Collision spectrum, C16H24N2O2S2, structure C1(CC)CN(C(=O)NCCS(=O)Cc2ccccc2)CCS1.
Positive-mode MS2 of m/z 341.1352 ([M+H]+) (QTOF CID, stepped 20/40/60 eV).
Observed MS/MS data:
**high** 91.055 [C7H7+] 201.106 [C9H17N2OS+]
**mid** 117.012 [C3H5N2OS+] 132.085 [C6H14NS+] 145.044 [C5H9N2OS+] 210.059 [C10H12NO2S+] 341.136 [C16H25N2O2S2+]
**low** 99.056 [C4H7N2O+] 104.017 [C3H6NOS+] 115.058 [C6H11S+] 116.017 [C4H6NOS+] 158.064 [C7H12NOS+]
